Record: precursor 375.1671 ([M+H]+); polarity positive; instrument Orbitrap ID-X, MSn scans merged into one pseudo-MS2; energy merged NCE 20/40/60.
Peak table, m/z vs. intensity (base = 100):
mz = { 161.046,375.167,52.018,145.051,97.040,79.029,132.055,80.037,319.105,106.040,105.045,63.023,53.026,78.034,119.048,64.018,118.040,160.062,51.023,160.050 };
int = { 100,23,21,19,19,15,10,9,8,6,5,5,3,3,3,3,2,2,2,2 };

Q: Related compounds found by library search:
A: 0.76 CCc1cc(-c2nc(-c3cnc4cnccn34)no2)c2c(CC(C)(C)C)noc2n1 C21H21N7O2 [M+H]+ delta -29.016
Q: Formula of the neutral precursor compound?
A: C19H18N8O
Q: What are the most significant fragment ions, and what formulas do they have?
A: 319.105 C15H11N8O+, 132.055 C7H6N3+, 119.048 C6H5N3+
Q: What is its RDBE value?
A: 15
Q: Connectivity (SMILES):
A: CCC(C)n1ncc2c(-c3nc(-c4cnc5cnccn45)no3)cc(C)nc21
